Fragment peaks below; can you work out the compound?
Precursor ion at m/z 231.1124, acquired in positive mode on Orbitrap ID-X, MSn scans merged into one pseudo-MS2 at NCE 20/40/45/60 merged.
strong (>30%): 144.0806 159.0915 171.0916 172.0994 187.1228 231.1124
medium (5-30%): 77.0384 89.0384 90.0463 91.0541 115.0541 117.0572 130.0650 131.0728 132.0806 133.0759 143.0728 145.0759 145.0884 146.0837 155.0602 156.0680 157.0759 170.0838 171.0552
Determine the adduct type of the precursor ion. [M+H]+. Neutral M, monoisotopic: 230.1055. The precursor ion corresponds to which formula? C13H15N2O2+. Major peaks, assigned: 187.1228 C12H15N2+; 172.0994 C11H12N2+; 171.0916 C11H11N2+; 159.0915 C10H11N2+; 156.0680 C10H8N2+; 155.0602 C10H7N2+; 145.0759 C9H9N2+; 91.0541 C7H7+. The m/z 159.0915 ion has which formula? C10H11N2+. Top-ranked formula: C13H14N2O2. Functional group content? carboxylic acid, benzene ring, pyrazole. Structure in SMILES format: CCc1c(C(=O)O)cnn1-c1ccc(C)cc1.
